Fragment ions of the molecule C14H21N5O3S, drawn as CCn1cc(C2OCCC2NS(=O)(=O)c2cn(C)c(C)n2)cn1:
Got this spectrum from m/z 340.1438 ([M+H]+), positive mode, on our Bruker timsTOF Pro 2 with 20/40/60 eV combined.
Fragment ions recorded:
80.050 (11, C5H6N+), 107.061 (21, C6H7N2+), 109.077 (19, C6H9N2+), 134.080 (12), 143.028 (22, C5H7N2OS+), 150.103 (50, C8H12N3+), 161.039 (16), 162.103 (32, C9H12N3+), 180.114 (32, C9H14N3O+), 181.122 (100), 203.129 (18), 244.075 (15, C9H14N3O3S+)
CCS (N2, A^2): 176.9
